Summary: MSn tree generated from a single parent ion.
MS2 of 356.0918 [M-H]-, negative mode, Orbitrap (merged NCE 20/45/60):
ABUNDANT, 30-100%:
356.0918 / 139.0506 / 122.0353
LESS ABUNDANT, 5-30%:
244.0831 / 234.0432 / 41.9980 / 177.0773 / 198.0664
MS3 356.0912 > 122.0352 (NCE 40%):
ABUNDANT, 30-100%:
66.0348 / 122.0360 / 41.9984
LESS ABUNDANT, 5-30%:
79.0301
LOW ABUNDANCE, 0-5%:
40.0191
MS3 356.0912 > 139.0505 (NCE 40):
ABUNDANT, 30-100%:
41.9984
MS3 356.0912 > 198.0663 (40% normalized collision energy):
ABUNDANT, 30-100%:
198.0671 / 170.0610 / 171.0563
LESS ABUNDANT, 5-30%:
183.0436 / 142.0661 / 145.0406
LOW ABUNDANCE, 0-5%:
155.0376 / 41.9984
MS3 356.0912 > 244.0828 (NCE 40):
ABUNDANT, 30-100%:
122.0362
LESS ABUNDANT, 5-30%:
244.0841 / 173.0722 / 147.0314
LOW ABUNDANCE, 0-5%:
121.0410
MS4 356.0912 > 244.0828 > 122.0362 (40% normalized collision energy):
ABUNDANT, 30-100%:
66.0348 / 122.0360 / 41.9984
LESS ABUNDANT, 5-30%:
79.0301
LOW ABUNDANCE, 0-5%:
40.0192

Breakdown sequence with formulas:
C17H15ClN5O2- -(C12H11ClN2O)-> C5H4N3O-
C17H15ClN5O2- -(C6H7ClN2O)-> C11H8N3O-
C17H15ClN5O2- -(C6H5Cl)-> C11H10N5O2- -(C6H6N2O)-> C5H4N3O-
- Which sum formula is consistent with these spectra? C17H16ClN5O2
- Enter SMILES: Cc1cc(NC(=O)c2ccccc2Cl)n(-c2nc(=O)c(C)c(C)[nH]2)n1
